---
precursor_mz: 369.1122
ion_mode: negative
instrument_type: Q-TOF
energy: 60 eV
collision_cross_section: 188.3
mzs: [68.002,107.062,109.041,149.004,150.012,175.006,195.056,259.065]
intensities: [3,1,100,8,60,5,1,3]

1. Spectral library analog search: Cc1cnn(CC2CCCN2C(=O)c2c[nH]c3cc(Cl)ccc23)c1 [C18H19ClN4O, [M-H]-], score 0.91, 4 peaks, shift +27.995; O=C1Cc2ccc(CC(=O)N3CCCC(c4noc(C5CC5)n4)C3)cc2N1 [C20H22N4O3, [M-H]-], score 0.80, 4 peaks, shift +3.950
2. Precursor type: [M-H]-
3. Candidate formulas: C19H19ClN4O2 (-0.5 ppm), C9H20ClFN10OS (-5.4 ppm), C12H23F4O6P (+7.1 ppm), C12H13F3N10O (-8.4 ppm), C15H25Cl2FN2O3 (-8.5 ppm); 120 CHNOPSFCl formulas within 10 ppm
4. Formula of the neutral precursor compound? C19H19ClN4O2
5. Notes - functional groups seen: amide, benzene ring, indole, piperidine, aryl chloride
6. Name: 3-chloro-2-[3-(5-cyclopropyl-1,2,4-oxadiazol-3-yl)piperidine-1-carbonyl]-1H-indole
7. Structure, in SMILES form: o1nc(C2CCCN(C(=O)c3[nH]c4ccccc4c3Cl)C2)nc1C1CC1
